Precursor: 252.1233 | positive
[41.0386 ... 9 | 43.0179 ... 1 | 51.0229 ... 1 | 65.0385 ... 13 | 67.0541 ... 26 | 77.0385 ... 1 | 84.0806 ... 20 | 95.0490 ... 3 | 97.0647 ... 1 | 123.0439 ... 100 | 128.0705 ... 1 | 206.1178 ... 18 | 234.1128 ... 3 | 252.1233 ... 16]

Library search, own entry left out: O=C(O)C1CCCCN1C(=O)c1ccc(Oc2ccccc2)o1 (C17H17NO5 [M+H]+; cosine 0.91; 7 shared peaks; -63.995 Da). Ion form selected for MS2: [M+H]+. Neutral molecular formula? C13H17NO4. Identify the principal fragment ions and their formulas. 123.0439 C7H7O2+; 84.0806 C5H10N+; 67.0541 C5H7+. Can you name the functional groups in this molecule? carboxylic acid, amide, piperidine, furan. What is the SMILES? Cc1cc(C)c(C(=O)N2CCCCC2C(=O)O)o1. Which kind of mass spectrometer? Orbitrap ID-X, MSn scans merged into one pseudo-MS2. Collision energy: NCE 15/20/40/60 merged.
